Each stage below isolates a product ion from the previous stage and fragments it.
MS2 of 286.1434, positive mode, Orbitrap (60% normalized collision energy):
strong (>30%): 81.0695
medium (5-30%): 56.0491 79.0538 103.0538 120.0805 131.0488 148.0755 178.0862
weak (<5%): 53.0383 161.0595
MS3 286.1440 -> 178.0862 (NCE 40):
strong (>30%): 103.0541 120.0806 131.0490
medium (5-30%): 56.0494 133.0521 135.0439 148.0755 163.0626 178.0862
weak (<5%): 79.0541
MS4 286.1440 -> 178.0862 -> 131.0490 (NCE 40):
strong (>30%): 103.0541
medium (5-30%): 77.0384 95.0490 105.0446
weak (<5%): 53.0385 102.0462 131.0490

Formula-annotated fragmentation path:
C17H20NO3+ -(C7H8O)-> C10H12NO2+ -(CH5NO)-> C9H7O+
- Precursor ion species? [M+H-H2O]+
- What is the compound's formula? C17H21NO4
- Candidate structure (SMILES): CC(O)(CNC(=O)C1CC=CCC1)c1ccc2c(c1)OCO2
- What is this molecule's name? N-(2-(benzo[d][1,3]dioxol-5-yl)-2-hydroxypropyl)cyclohex-3-enecarboxamide
